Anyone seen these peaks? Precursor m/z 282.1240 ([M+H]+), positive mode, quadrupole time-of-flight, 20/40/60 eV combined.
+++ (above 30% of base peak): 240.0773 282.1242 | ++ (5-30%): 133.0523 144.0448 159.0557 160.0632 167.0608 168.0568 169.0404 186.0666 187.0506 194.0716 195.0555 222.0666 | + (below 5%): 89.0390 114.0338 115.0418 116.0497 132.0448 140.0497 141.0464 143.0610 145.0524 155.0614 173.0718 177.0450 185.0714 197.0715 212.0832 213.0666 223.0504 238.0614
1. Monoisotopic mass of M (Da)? 281.1164
2. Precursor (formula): C16H16N3O2+
3. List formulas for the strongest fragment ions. 240.0773 C13H10N3O2+, 222.0666 C13H8N3O+, 194.0716 C12H8N3+, 187.0506 C10H7N2O2+, 169.0404 C10H5N2O+, 160.0632 C9H8N2O+, 159.0557 C9H7N2O+, 144.0448 C9H6NO+
4. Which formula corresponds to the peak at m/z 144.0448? C9H6NO+
5. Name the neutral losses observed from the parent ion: C4H8O2 (C4H8O2) to 194.0716
6. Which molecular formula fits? C16H15N3O2
7. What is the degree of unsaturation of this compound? 11
8. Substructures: amide; nitrile; benzene ring; pyridine
9. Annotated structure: C1C(C)CC1(C#N)C(=O)Nc1ccc2cc[nH]c(=O)c2c1
10. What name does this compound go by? 1-cyano-3-methyl-N-(1-oxo-1,2-dihydroisoquinolin-7-yl)cyclobutane-1-carboxamide
